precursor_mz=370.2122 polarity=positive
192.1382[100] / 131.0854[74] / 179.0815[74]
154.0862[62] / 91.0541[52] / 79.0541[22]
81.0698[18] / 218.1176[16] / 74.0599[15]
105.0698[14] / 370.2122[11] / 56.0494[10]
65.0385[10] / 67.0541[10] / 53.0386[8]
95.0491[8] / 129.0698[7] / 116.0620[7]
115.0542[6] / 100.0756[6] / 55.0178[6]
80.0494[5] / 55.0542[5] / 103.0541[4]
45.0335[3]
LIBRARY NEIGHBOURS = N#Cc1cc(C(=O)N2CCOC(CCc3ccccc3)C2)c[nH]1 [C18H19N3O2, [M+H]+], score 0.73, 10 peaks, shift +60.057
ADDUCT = [M+H]+
NEUTRAL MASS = 369.2052
CANDIDATE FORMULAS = C11H25F2N9O3 (+0.2 ppm), C21H27N3O3 (-0.9 ppm), C17H31F3NO2P (+1.3 ppm), C16H36ClN3S2 (+2.7 ppm); 20 CHNOPSFCl formulas within 5 ppm
FORMULA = C21H27N3O3
PRECURSOR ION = C21H28N3O3+
SMILES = O=C(NCc1noc2c1CCCC2)N1CCOC(CCc2ccccc2)C1
INSTRUMENT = Orbitrap ID-X, MSn scans merged into one pseudo-MS2
COLLISION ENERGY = NCE 20/30/40/60 merged
